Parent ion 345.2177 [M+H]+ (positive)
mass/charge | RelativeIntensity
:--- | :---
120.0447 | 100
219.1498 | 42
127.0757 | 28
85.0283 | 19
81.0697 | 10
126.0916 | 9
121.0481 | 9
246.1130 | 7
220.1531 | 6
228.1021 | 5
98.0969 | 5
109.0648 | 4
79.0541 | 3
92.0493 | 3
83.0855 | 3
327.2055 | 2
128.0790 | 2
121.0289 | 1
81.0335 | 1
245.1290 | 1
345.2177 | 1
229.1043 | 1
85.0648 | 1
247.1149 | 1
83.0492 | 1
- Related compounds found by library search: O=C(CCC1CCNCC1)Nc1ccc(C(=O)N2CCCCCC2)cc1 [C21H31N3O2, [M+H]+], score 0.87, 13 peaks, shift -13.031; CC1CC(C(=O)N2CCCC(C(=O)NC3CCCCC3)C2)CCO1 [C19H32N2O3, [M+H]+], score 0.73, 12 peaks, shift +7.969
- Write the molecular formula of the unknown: C20H28N2O3
- What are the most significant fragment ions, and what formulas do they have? 246.1130 C14H16NO3+, 228.1021 C14H14NO2+, 219.1498 C13H19N2O+, 127.0757 C7H11O2+, 126.0916 C7H12NO+, 120.0447 C7H6NO+, 85.0283 C4H5O2+, 81.0697 C6H9+
- Which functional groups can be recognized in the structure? amide; benzene ring
- Translate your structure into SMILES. O=C(CCC1CCCO1)Nc1ccc(C(=O)N2CCCCCC2)cc1
- MS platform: Bruker timsTOF Pro 2
- CE: 40 eV
- Collision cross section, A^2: 193.1
